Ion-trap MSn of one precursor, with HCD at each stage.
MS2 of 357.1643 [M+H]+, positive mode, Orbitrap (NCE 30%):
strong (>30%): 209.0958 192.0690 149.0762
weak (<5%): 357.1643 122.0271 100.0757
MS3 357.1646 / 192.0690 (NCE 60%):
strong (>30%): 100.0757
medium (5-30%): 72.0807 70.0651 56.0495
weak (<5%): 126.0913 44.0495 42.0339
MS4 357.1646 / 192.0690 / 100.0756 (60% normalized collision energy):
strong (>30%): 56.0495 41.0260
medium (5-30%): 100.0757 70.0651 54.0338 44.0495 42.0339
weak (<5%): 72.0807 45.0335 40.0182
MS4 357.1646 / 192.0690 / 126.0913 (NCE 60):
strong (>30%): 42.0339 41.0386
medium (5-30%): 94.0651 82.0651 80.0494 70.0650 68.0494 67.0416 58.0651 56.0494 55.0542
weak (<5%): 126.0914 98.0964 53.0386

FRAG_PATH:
C17H26FN2O3S+, minus C10H12FN gives C7H14NO3S+, minus C2H4O2S gives C5H10NO+
C17H26FN2O3S+, minus C10H12FN gives C7H14NO3S+, minus H2O2S gives C7H12NO+
formula	C17H25FN2O3S
smiles	O=S(=O)(CCCN1CCOCC1)NC1CCCc2ccc(F)cc21
